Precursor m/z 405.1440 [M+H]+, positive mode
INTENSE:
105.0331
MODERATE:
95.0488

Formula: C23H20N2O5
Precursor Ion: C23H21N2O5+
Smiles: O=C(O)c1ccc(NC(=O)C(Cc2ccc(O)cc2)NC(=O)c2ccccc2)cc1
Name: bentiromide
Instrument: Orbitrap ID-X
Collision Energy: NCE 60%
